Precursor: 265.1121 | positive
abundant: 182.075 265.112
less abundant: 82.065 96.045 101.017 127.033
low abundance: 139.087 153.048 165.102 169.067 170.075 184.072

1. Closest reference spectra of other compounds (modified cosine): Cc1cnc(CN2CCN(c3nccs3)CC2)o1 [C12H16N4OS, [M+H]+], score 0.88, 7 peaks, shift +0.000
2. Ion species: [M+H]+
3. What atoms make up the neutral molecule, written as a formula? C12H16N4OS
4. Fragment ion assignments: 182.075 C8H12N3S+; 127.033 C5H7N2S+; 96.045 C5H6NO+
5. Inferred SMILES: Cc1cc(CN2CCN(c3nccs3)CC2)on1
6. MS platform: Bruker timsTOF Pro 2
7. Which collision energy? 20 eV
8. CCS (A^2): 160.4
